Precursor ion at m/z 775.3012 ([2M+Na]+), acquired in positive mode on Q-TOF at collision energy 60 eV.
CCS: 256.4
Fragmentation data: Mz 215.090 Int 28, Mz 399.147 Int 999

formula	C18H24N4O3S
smiles	Cc1ccccc1CN(C1CCCN(c2ccnn2C)C1=O)S(C)(=O)=O
